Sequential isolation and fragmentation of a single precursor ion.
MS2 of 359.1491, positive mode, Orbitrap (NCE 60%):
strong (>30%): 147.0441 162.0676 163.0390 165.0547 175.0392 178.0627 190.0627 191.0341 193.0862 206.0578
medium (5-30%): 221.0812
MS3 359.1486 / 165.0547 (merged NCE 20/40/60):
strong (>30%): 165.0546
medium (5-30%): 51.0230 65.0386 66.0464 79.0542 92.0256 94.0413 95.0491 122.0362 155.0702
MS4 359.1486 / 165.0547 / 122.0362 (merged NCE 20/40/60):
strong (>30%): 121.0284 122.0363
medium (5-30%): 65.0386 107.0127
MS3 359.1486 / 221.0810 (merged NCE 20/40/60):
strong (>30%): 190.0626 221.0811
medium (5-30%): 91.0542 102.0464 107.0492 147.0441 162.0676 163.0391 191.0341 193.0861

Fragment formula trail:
C20H23O6+, minus C11H14O3 gives C9H9O3+, minus C2H3O gives C7H6O2+
C20H23O6+, minus C8H10O2 gives C12H13O4+
Adduct: [M+H]+
Formula: C20H22O6
Class: Linear 1,3-diarylpropanoids / Chalcones and dihydrochalcones
Smiles: COc1ccc(C(=O)C=Cc2cc(OC)c(OC)c(OC)c2)cc1OC
Name: MD2-IN-1
